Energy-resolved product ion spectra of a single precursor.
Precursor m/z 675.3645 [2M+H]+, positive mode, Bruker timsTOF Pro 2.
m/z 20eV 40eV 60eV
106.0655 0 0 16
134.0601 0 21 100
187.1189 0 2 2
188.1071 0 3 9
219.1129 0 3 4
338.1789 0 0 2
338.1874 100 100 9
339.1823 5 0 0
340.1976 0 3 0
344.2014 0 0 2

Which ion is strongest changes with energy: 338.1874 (C20H24N3O2+) at the low end, 134.0601 (C8H8NO+) at the high end.
1. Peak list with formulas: 338.1874 C20H24N3O2+, 134.0601 C8H8NO+, 106.0655 C7H8N+
2. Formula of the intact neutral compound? C20H23N3O2
3. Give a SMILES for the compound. Cc1ccc(C(=O)NCCCC(=O)N2CCc3ccccc32)c(C)n1
